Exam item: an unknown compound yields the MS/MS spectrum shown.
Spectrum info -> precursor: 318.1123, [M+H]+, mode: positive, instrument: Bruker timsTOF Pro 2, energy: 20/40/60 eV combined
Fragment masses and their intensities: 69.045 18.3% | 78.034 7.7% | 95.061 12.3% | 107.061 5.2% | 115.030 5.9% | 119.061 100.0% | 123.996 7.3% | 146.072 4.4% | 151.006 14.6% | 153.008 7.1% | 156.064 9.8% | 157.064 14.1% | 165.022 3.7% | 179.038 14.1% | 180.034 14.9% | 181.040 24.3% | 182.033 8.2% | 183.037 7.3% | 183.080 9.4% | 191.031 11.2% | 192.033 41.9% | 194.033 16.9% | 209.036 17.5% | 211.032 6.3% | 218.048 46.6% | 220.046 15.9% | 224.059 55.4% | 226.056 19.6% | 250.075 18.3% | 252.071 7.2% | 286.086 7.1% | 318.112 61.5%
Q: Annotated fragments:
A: 224.059 C10H11ClN3O+; 218.048 C11H9ClN3+; 192.033 C9H7ClN3+; 119.061 C7H7N2+; 69.045 C3H5N2+
Q: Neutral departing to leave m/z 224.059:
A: C5H6N2
Q: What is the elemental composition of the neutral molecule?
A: C15H16ClN5O
Q: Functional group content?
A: methoxy, nitrile, pyridine, pyrrolidine, imidazole, aryl chloride
Q: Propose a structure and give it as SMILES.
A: COC1CC(c2ncc[nH]2)N(c2ncc(Cl)c(C)c2C#N)C1
